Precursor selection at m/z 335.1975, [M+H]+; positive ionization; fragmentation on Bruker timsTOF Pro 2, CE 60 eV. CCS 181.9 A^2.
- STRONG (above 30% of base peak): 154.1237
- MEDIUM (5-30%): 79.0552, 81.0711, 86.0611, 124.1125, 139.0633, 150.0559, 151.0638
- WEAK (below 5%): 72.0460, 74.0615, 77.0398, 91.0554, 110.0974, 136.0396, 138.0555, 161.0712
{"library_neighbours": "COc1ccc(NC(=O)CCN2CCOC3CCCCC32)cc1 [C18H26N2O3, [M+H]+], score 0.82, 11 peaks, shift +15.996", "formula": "C18H26N2O4", "fragments": "154.1237 C9H16NO+; 151.0638 C8H9NO2+; 150.0559 C8H8NO2+; 86.0611 C4H8NO+; 81.0711 C6H9+", "groups": "amide, methoxy, tertiary amine, benzene ring, morpholine", "smiles": "COc1ccc(OC)c(NC(=O)CN2CCOC3CCCCC32)c1"}
